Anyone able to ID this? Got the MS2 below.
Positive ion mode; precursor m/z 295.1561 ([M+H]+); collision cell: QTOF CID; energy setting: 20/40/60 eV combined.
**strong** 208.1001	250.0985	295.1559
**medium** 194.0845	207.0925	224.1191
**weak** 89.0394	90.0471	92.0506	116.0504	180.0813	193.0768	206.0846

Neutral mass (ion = [M+H]+): 295.1561 - 1.0073 = 294.1488 Da.
Accurate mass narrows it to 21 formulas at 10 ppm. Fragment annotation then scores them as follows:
C9H20ClFN8 +1.6 ppm, 48%
C17H18N4O +2.6 ppm, 98%
C9H19F5N4O +3.1 ppm, 64%
C10H15FN10 +7.8 ppm, 50%
C9H19F5N4O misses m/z 208.1001; C17H18N4O gets it as C14H12N2+.
Result: C17H18N4O explains the most MS/MS signal at +2.6 ppm, RDBE 11.
MS2 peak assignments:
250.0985 C15H12N3O+, loss of dimethylamine or ethylamine (C2H7N)
224.1191 C14H14N3+, loss of C3H5NO
208.1001 C14H12N2+, loss of C3H7N2O
207.0925 C14H11N2+, loss of C3H8N2O
206.0846 C14H10N2+, loss of C3H9N2O
194.0845 C13H10N2+, loss of C4H9N2O
193.0768 C13H9N2+, loss of C4H10N2O
Which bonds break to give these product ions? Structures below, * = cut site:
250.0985 *C(=O)NCc1ccc(-n2cnc3ccccc32)cc1
224.1191 *NCc1ccc(-n2cnc3ccccc32)cc1
208.1001 *Cc1ccc(-n2cnc3ccccc32)cc1
207.0925 *Cc1ccc(-n2cnc3ccccc32)cc1
Structure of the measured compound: 1-{[4-(1H-1,3-benzodiazol-1-yl)phenyl]methyl}-3-ethylurea, C17H18N4O, CCNC(=O)NCc1ccc(-n2cnc3ccccc32)cc1.
